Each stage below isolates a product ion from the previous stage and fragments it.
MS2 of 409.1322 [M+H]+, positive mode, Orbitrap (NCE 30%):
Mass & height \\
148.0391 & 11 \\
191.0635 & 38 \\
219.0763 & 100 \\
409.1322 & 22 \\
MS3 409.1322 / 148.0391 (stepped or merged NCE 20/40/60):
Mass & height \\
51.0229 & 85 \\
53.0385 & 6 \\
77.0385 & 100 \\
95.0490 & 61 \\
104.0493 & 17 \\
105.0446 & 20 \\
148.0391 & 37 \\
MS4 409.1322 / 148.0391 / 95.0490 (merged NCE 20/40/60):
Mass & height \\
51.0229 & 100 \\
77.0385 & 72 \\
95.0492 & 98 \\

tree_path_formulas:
C21H21N4O3S+, minus C13H15N3OS gives C8H6NO2+
What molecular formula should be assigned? C21H20N4O3S. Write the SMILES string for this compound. O=C(Cn1c(=O)oc2ccccc21)NCCn1nc(-c2cccs2)cc1C1CC1.
